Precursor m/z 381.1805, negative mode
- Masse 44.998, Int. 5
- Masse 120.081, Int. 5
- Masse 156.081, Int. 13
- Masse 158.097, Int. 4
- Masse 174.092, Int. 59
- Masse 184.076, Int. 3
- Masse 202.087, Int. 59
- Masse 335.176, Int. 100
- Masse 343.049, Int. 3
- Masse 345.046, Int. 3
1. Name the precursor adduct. [M+HCOO]-
2. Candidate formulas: C17H20N8 (+3.6 ppm), C13H25F5N2O2 (-3.9 ppm), C21H24N2O2 (-4.4 ppm), C12H26FN6O2P (-4.7 ppm); 16 CHNOPSFCl formulas within 5 ppm
3. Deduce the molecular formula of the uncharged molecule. C21H24N2O2
4. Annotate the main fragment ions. 335.176 C21H23N2O2-, 202.087 C12H12NO2-, 174.092 C11H12NO-, 158.097 C11H12N-, 156.081 C11H10N-, 120.081 C8H10N-
5. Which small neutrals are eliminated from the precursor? CH2O2 (formic acid from the adduct) to 335.176
6. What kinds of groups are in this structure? amide, lactam, benzene ring
7. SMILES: Cc1ccc(NC(=O)C2CC(=O)N(c3ccc(C)cc3C)C2)c(C)c1
8. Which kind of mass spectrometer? Orbitrap ID-X
9. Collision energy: NCE 15/20/60 merged
